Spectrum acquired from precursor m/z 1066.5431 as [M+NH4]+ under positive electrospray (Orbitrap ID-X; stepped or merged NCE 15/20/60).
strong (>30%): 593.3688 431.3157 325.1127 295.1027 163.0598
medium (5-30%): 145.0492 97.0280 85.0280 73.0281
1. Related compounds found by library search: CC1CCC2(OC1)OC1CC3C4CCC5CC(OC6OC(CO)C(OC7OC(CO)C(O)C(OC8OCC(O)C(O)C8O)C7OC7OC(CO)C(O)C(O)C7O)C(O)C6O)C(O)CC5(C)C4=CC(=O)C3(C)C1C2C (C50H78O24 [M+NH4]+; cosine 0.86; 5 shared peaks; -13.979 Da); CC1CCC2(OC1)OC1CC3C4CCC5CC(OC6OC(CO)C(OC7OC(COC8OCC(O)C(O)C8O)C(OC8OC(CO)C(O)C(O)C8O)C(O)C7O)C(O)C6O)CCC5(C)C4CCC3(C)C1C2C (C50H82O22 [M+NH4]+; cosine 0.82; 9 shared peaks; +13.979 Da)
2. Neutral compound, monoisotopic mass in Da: 1048.5090
3. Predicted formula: C50H80O23
4. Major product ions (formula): 593.3688 C33H53O9+, 431.3157 C27H43O4+, 325.1127 C12H21O10+, 163.0598 C6H11O5+, 145.0492 C6H9O4+, 97.0280 C5H5O2+, 85.0280 C4H5O2+, 73.0281 C3H5O2+
5. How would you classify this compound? Lipids and lipid-like molecules / Steroids and steroid derivatives
6. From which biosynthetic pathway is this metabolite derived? Terpenoids > Steroids
7. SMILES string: CC1CCC2(OC1)OC1CC3C4CCC5CC(OC6OC(CO)C(OC7OC(CO)C(O)C(OC8OCC(O)C(O)C8O)C7OC7OC(CO)C(O)C(O)C7O)C(O)C6O)CCC5(C)C4CC(=O)C3(C)C1C2C
8. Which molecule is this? Terrestrosin D
9. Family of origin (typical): Zygophyllaceae
